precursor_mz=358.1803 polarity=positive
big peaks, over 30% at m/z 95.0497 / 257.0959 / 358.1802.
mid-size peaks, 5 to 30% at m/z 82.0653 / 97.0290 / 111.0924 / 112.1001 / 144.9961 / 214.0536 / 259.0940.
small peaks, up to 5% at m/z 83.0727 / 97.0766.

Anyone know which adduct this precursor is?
[M+H]+
Computed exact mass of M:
357.1722
Which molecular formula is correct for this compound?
C16H27N3O4S
State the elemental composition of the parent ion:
C16H28N3O4S+
Major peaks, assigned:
257.0959 C11H17N2O3S+; 214.0536 C9H12NO3S+; 144.9961 C5H5O3S+; 112.1001 C6H12N2+; 111.0924 C6H11N2+; 97.0766 C5H9N2+; 95.0497 C6H7O+; 82.0653 C5H8N+
Please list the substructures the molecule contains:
amide, tertiary amine, sulfonamide, furan
Give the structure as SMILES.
CCN(CC)C(=O)CN1CCCN(S(=O)(=O)c2ccc(C)o2)CC1
Instrument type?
Bruker timsTOF Pro 2
CE:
20/40/60 eV combined
Collision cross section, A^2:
185.0
